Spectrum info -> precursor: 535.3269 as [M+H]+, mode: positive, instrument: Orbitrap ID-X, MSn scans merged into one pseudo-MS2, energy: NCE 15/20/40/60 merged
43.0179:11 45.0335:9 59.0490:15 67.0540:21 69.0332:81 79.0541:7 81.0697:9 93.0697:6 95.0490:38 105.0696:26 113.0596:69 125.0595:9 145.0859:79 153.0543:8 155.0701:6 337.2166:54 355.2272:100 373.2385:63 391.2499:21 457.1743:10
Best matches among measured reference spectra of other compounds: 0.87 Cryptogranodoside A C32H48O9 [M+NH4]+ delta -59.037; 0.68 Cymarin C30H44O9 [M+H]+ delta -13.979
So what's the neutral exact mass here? 534.3193
Formula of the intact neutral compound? C30H46O8
Enter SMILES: COC1CC(OC2CCC3(C)C4CCC5(C)C(C6=CC(=O)OC6)CCC5(O)C4CCC3(O)C2)OC(C)C1O
Name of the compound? Periplocymarin
Family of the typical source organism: Apocynaceae
